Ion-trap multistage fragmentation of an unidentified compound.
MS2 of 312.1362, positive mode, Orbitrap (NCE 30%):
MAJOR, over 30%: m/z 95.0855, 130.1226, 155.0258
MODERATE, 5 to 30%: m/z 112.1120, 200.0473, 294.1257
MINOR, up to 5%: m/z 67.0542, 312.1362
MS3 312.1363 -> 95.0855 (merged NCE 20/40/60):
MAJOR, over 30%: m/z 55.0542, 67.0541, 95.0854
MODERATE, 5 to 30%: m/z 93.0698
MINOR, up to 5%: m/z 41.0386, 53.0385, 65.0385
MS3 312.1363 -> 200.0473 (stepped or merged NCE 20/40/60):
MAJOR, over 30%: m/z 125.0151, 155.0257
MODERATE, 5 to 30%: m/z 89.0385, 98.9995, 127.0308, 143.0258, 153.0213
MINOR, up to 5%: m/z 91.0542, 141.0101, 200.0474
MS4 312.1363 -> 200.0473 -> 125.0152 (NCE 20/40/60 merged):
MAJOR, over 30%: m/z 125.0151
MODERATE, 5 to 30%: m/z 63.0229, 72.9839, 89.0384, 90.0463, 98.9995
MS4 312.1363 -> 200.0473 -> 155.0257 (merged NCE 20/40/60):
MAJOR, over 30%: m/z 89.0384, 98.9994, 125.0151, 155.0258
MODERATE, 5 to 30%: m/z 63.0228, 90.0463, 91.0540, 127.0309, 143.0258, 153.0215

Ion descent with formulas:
C16H23ClNO3+ -(C9H12ClNO3)-> C7H11+
C16H23ClNO3+ -(C7H12O)-> C9H11ClNO2+ -(C2H5NO2)-> C7H6Cl+
C16H23ClNO3+ -(C7H12O)-> C9H11ClNO2+ -(CH3NO)-> C8H8ClO+
{"adduct": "[M+H]+", "formula": "C16H22ClNO3", "smiles": "COc1ccc(Cl)cc1CC(=O)NC1CCCCC1CO"}
